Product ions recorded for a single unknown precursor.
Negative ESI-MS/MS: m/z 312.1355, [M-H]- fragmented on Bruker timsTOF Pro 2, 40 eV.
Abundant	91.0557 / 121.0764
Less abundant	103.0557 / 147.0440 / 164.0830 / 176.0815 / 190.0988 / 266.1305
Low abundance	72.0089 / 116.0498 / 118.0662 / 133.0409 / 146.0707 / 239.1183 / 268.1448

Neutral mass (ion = [M-H]-): 312.1355 + 1.0073 = 313.1428 Da.
Elemental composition C17H19N3O3 (+0.4 ppm, RDBE 10), picked from 36 formulas within 10 ppm.
Reading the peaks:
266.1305 C16H16N3O-, loss of formic acid (or H2O + CO) (CH2O2)
176.0815 C9H10N3O-, loss of C8H8O2
164.0830 C8H10N3O-, loss of C9H8O2
147.0440 C9H7O2-, loss of C8H11N3O
121.0764 C7H9N2-, loss of C10H9NO3
103.0557 C8H7-, loss of C9H11N3O3
91.0557 C7H7-, loss of C10H11N3O3
Fragmentation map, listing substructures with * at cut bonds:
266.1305 *C(Cc1ccccc1)NC(=O)c1ccc(N(C)C)nc1
176.0815 *C(*)NC(=O)c1ccc(N(C)C)nc1
164.0830 *NC(=O)c1ccc(N(C)C)nc1
147.0440 *C(Cc1ccccc1)C(=O)O
So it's CN(C)c1ccc(C(=O)NC(Cc2ccccc2)C(=O)O)cn1, which fits C17H19N3O3.
